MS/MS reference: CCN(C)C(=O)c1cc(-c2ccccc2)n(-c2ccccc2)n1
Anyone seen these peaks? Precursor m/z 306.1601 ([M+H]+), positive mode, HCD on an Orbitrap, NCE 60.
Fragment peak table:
89.0382 [0.185]; 91.0538 [0.435]; 95.0488 [0.147]; 110.0595 [0.081]; 116.0491 [0.882]; 120.0804 [0.252]; 129.0693 [0.100]; 131.0851 [1.000]; 134.0600 [0.059]; 134.0708 [0.198] <C7H8N3+>; 135.1039 [0.068]; 141.0444 [0.141] <C9H5N2+>; 165.0696 [0.603]; 191.0727 [0.212]; 192.0804 [0.273]; 218.0837 [0.464] <C15H10N2+>; 219.0915 [0.396] <C15H11N2+>; 247.0866 [0.165] <C16H11N2O+>
